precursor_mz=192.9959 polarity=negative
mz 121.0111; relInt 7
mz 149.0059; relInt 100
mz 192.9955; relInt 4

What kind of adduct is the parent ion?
[M-H]-
Which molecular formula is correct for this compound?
C9H6O3S
Total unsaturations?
7
2D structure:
O=C(O)c1cc(O)c2ccsc2c1
Which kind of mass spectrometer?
Orbitrap ID-X
Energy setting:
NCE 30
